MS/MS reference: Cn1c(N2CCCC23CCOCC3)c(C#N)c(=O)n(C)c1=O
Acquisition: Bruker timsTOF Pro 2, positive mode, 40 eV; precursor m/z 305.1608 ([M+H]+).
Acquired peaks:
- S (30-100%): 79.0555 [C6H7+]	81.0709 [C6H9+]	91.0552 [C7H7+]	95.0864 [C7H11+]	107.0248 [C5H3N2O+]	181.0727 [C7H9N4O2+]	193.0729 [C8H9N4O2+]
- M (5-30%): 77.0397 [C6H5+]	82.0297	93.0707 [C7H9+]	105.0708 [C8H9+]	107.0861 [C8H11+]	136.0511 [C6H6N3O+]	194.0931 [C9H12N3O2+]	216.1141 [C12H14N3O+]	221.1042 [C10H13N4O2+]	245.1037 [C12H13N4O2+]	259.1202 [C13H15N4O2+]	271.1185 [C14H15N4O2+]	273.1351 [C14H17N4O2+]
Collision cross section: 168.3
